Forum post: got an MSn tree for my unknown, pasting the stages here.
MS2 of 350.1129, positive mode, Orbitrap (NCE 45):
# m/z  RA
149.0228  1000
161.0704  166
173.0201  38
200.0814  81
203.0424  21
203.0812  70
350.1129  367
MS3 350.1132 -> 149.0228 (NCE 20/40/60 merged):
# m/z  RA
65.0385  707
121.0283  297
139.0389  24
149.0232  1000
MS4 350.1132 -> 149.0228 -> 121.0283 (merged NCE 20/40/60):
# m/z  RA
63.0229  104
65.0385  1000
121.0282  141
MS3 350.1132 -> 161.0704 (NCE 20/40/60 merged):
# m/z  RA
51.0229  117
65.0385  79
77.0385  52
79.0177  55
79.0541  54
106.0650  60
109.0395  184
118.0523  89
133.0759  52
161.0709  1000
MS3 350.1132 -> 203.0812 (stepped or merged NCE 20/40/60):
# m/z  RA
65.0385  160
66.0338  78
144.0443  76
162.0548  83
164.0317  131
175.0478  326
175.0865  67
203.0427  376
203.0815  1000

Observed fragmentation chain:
C19H16N3O4+ -(C11H11N3O)-> C8H5O3+ -(CO)-> C7H5O2+
Adduct	[M+H]+
Formula	C19H15N3O4
Smiles	Cn1nc(-c2ccc(NC(=O)c3ccc4c(c3)OCO4)cc2)ccc1=O
